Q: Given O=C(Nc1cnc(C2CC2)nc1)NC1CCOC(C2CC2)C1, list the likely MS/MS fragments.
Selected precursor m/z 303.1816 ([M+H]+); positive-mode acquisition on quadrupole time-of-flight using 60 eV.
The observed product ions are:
68.0495 5 C4H6N+
69.0446 6 C3H5N2+
79.0293 31 C4H3N2+
80.0498 9 C5H6N+
81.0448 30 C4H5N2+
92.0493 8 C6H6N+
106.0404 35 C5H4N3+
107.0244 17 C5H3N2O+
107.0607 29 C6H7N2+
108.0560 67 C5H6N3+
109.0763 27 C6H9N2+
117.0449 5 C7H5N2+
119.0611 4 C7H7N2+
122.0354 7 C5H4N3O+
134.0355 100 C6H4N3O+
134.0713 4 C7H8N3+
135.0554 5 C7H7N2O+
136.0876 20 C7H10N3+
160.0515 4 C8H6N3O+
162.0669 82 C8H8N3O+
